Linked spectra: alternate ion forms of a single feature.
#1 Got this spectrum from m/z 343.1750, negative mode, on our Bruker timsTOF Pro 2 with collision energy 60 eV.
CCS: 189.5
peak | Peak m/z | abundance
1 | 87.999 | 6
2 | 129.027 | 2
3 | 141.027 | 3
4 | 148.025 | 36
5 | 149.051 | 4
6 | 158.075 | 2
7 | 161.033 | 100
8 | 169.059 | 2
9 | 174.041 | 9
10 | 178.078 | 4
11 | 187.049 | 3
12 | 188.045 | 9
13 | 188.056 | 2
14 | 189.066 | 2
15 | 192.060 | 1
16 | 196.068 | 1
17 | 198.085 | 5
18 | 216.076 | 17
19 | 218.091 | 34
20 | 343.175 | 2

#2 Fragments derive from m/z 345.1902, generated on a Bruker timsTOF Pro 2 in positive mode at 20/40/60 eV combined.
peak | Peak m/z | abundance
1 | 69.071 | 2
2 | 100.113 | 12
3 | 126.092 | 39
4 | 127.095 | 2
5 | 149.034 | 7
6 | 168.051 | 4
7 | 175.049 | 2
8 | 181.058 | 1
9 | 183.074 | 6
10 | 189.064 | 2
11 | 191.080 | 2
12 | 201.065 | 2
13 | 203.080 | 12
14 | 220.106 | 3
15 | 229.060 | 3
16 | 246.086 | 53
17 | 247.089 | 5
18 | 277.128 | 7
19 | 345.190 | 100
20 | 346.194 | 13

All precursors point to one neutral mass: 344.1823 from 343.1750 as [M-H]-; 344.1829 from 345.1902 as [M+H]+.
Question: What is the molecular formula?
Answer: C16H23F3N4O
Question: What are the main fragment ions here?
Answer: from the [M+H]+ precursor, 246.086 C10H11F3N3O+, 203.080 C9H10F3N2+, 149.034 C5H4F3N2+, 126.092 C7H12NO+, 100.113 C6H14N+
Question: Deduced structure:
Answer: CN(C(=O)N1CCCC(c2ncc(C(F)(F)F)[nH]2)C1)C1CCCC1
